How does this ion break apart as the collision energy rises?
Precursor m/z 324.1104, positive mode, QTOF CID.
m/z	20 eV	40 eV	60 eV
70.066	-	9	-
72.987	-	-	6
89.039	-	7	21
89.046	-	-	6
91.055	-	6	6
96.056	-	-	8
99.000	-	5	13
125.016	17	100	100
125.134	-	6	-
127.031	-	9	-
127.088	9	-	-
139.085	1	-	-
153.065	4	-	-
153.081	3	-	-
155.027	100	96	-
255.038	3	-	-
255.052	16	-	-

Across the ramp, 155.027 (C8H8ClO+) is the base peak at the low end and 125.016 (C7H6Cl+) at the high end.
The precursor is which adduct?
[M+H]+
Suggest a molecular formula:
C15H18ClN3O3
Suggested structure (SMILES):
COc1ccc(Cl)cc1CNC(=O)N1CC(=O)N(C2CC2)C1
Name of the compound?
N-[(5-chloro-2-methoxyphenyl)methyl]-3-cyclopropyl-4-oxoimidazolidine-1-carboxamide
